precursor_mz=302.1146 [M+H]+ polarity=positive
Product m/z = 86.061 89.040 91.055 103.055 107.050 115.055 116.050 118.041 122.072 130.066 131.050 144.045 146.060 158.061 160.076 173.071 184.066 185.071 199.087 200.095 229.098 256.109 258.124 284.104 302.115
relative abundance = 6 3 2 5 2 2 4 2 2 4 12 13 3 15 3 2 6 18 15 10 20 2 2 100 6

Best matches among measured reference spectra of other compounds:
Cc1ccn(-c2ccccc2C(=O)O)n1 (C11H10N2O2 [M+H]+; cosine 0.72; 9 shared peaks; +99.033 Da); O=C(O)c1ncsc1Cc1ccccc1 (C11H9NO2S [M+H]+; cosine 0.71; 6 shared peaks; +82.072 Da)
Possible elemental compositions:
C15H15N3O4 (+3.5 ppm), C7H20ClN7O2S (-4.8 ppm), C9H16N7O3P (+7.0 ppm), C10H13F2N7O2 (-8.5 ppm), C12H25ClFNS2 (-9.2 ppm); 39 CHNOPSFCl formulas within 10 ppm
Give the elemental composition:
C15H15N3O4
What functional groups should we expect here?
carboxylic acid, phenol, benzene ring, morpholine
Annotation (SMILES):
c1(N2CCOC(c3cccc(O)c3)C2)cnc(C(=O)O)cn1
Chemical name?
5-[2-(3-hydroxyphenyl)morpholin-4-yl]pyrazine-2-carboxylic acid
Which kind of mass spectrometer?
Bruker timsTOF Pro 2
Collision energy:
20/40/60 eV combined
CCS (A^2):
172.7
